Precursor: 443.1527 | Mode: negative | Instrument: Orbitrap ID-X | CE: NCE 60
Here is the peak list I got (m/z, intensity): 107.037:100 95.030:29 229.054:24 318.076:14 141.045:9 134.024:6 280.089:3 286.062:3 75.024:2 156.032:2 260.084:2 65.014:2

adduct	[M-H]-
candidate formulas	C12H28F4N6O3S2 (-0.2 ppm), C25H21FN4O3 (+0.5 ppm), C26H25N2O3P (-0.7 ppm); 120 CHNOPSFCl formulas within 5 ppm
formula	C25H21FN4O3
fragments	318.076 C17H10N4O3-, 229.054 C11H6FN4O-, 95.030 C6H4F-
smiles	CCOc1ccc(NC(=O)c2cnn(-c3ccccc3)c2NC(=O)c2ccccc2F)cc1
name	N-(4-ethoxyphenyl)-5-[(2-fluorobenzoyl)amino]-1-phenyl-1H-pyrazole-4-carboxamide
